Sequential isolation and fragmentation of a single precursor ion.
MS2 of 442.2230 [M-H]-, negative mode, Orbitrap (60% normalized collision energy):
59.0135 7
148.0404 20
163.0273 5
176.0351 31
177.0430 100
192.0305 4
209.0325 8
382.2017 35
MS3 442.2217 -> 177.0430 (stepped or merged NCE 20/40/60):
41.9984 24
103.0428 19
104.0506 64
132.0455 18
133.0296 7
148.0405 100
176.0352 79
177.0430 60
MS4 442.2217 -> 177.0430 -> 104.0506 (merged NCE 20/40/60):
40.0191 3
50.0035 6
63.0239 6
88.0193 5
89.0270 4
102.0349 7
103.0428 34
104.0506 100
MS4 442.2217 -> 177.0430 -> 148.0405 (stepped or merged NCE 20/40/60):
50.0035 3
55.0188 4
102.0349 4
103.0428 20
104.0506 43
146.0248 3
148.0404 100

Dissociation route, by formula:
C25H32NO6- -(C16H25O3)-> C9H7NO3- -(C2HO3)-> C7H6N-
C25H32NO6- -(C16H25O3)-> C9H7NO3- -(CHO)-> C8H6NO2-
1. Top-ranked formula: C25H33NO6
2. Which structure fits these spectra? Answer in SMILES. CC(=O)OC1C(O)CC2(C)C(CCC(C)C23Cc2c(O)cc4c(c2O3)CNC4=O)C1(C)C
3. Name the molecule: Chartarlactam K
4. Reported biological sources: Stachybotrys chartarum
